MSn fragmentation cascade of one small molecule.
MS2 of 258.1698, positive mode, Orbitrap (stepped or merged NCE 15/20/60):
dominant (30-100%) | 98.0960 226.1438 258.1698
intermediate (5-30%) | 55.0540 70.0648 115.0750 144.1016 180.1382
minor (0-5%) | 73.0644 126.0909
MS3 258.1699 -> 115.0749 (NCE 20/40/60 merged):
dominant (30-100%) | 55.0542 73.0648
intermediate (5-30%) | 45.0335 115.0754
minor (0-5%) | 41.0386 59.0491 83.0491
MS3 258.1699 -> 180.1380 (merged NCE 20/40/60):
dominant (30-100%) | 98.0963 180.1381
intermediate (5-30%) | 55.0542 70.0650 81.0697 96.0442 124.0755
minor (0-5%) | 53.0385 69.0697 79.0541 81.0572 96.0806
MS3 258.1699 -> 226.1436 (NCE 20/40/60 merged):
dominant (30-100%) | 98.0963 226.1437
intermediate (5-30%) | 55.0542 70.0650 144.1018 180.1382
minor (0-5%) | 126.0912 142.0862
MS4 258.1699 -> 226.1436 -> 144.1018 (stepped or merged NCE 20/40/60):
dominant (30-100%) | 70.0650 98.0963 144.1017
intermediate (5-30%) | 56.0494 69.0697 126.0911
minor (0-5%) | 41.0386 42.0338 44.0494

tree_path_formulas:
C13H24NO4+ -(C7H13NO2)-> C6H11O2+
C13H24NO4+ -(C2H6O3)-> C11H18NO+
C13H24NO4+ -(CH4O)-> C12H20NO3+ -(C5H6O)-> C7H14NO2+
Adduct: [M+H]+
Formula: C13H23NO4
Smiles: COC(C)CCC(=O)N1CCCC(C)(C(=O)O)C1
